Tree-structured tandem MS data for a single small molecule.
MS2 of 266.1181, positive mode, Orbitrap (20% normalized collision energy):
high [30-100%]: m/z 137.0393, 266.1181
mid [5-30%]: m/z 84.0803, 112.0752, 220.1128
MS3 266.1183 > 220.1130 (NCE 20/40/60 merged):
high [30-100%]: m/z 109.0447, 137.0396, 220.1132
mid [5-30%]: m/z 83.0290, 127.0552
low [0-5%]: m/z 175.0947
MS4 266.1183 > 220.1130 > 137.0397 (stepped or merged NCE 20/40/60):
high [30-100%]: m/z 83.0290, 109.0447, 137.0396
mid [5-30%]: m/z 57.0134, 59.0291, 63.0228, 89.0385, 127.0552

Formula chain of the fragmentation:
C14H17FNO3+ -(CH2O2)-> C13H15FNO+ -(C5H9N)-> C8H6FO+
1. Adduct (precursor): [M+H]+
2. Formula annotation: C14H16FNO3
3. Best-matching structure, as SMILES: C(=O)(O)C1(C)CCN(C(=O)c2ccc(C)c(F)c2)C1
